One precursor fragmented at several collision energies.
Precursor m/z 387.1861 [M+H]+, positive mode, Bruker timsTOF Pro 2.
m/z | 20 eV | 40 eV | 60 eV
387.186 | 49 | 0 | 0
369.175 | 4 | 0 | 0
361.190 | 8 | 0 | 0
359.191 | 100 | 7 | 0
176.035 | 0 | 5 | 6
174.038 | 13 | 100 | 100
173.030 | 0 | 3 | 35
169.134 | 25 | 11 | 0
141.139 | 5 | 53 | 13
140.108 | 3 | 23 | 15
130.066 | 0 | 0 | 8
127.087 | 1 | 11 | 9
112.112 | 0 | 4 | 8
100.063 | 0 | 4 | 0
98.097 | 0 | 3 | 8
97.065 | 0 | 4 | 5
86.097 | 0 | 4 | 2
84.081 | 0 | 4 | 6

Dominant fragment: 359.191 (C19H27N4OS+) at low energy, 174.038 (C10H8NS+) at high energy.
{"fragments": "359.191 C19H27N4OS+; 174.038 C10H8NS+; 173.030 C10H7NS+; 169.134 C9H17N2O+; 141.139 C8H17N2+; 140.108 C8H14NO+; 127.087 C6H11N2O+", "formula": "C20H26N4O2S", "smiles": "C(NC(=O)CN1CCNC(=O)C1(C)CCC)(c1ccccc1)c1nccs1"}
